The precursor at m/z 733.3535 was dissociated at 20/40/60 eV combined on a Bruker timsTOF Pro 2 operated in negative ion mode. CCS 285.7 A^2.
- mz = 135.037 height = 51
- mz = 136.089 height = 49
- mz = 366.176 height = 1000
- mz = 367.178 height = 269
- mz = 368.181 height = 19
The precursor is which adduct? [2M-H]-
Neutral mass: 367.1808
What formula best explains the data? C20H22FN5O
What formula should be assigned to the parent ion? C40H43F2N10O2-
Structure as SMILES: c1(C2CC2C)cc(NC(=O)C2CCN(c3ccc(C#N)cc3F)CC2)[nH]n1
